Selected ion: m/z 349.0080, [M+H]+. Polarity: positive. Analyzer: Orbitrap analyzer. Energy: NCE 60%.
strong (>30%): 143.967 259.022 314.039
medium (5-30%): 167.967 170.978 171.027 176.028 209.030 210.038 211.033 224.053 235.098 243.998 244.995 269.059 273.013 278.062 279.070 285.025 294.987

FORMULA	C15H10Cl2N4S
SMILES	Cc1nnc2n1-c1sc(Cl)cc1C(c1ccccc1Cl)=NC2
